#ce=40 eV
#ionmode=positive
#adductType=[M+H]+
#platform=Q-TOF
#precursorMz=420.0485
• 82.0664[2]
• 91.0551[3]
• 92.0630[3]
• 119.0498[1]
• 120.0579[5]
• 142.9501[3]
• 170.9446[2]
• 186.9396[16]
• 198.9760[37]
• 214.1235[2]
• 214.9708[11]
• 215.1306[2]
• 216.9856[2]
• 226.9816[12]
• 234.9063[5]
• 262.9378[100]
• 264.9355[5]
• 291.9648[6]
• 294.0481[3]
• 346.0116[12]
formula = C16H22BrNO5S
fragments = 346.0116 C13H17BrNO3S+, 291.9648 C9H11BrNO3S+, 262.9378 C8H8BrO3S+, 234.9063 C6H4BrO3S+, 198.9760 C8H8BrO+, 120.0579 C8H8O+, 92.0630 C7H8+
smiles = O=S(=O)(c1ccc(Br)c(OCC)c1)N1CCCC(C(=O)OCC)C1
